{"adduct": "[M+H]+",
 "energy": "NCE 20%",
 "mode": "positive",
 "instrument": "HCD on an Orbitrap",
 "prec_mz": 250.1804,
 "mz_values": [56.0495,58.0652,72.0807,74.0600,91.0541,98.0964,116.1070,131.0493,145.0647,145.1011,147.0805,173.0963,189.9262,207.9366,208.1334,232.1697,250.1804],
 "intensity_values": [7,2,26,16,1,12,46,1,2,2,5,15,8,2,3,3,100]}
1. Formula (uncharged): C15H23NO2
2. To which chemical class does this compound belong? Benzenoids > Phenol ethers
3. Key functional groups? alcohol, secondary amine, benzene ring
4. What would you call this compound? Alprenolol
5. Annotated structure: C=CCc1ccccc1OCC(O)CNC(C)C
